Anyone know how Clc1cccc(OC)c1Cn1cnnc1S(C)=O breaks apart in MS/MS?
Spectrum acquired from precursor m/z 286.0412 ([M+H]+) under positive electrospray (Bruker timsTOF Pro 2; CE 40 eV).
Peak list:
tall, over 30%: 125.016, 155.027 [C8H8ClO+] | medium, 5 to 30%: 89.039 [C7H5+], 91.055 [C7H7+], 127.032 [C7H8Cl+] | short, up to 5%: 99.000
